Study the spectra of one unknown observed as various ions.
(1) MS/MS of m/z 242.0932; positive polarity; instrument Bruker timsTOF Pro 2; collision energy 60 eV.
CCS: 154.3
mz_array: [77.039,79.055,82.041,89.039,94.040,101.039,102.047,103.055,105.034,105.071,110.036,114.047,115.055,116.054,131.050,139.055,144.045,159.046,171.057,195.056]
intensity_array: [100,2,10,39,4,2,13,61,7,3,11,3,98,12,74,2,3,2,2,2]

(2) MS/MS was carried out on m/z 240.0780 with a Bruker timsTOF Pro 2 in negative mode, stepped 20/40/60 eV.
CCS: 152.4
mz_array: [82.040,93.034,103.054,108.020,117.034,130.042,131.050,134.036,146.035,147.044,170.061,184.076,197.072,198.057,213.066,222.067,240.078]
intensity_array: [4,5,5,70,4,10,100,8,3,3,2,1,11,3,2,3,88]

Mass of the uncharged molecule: 241.0859 from 242.0932 as [M+H]+; 241.0853 from 240.0780 as [M-H]-.
Formula	C13H11N3O2
Fragments	from the [M+H]+ precursor, 131.050 C9H7O+, 115.055 C9H7+, 103.055 C8H7+, 89.039 C7H5+, 77.039 C6H5+
Smiles	O=C(Nc1cc[nH]n1)C1=Cc2ccccc2OC1
Name	N-(1H-pyrazol-3-yl)-2H-chromene-3-carboxamide
